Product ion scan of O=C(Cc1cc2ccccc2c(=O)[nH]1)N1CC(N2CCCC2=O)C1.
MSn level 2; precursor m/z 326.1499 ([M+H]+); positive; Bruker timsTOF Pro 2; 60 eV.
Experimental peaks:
m/z 77.0389  9 [C6H5+], 86.0606  8 [C4H8NO+], 96.0811  19 [C6H10N+], 103.0546  58, 124.0763  24 [C7H10NO+], 130.0656  19 [C9H8N+], 131.0496  100, 158.0607  84 [C10H8NO+]
